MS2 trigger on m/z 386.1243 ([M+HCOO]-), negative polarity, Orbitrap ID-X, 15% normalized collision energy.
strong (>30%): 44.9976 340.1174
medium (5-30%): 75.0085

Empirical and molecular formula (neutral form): C19H19NO5. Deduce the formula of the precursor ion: C20H20NO7-. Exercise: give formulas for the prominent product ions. 340.1174 C19H18NO5-. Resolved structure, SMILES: Cc1ccccc1OCC(=O)NCC(O)(c1ccoc1)c1ccco1.
